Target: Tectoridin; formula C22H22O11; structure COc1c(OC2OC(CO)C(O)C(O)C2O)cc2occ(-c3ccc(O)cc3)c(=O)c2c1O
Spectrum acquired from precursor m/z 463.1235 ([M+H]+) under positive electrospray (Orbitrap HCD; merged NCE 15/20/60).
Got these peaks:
strong (>30%): 286.049 301.071 [C16H13O6+]
weak (<5%): 206.977 285.041 463.123 [C22H23O11+]
